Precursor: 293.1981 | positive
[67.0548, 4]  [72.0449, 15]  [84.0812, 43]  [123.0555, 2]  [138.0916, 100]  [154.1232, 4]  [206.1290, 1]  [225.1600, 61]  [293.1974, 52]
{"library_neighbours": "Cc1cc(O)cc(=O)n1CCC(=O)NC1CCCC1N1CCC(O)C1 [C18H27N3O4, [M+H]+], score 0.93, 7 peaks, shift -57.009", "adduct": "[M+H]+", "candidate_formulas": "C12H25FN4O3 (-0.8 ppm), C15H24N4O2 (+3.1 ppm), C14H29ClN2O2 (-3.2 ppm), C14H28O6 (+7.6 ppm), C12H28N4O2S (-8.5 ppm); 11 CHNOPSFCl formulas within 10 ppm", "formula": "C15H24N4O2", "fragments": "225.1600 C12H21N2O2+, 154.1232 C9H16NO+, 138.0916 C8H12NO+, 84.0812 C5H10N+, 72.0449 C3H6NO+, 67.0548 C5H7+", "smiles": "O=C(CCn1cccn1)NC1CCCC1N1CCC(O)C1", "instrument": "Bruker timsTOF Pro 2", "collision_energy": "20/40/60 eV combined"}
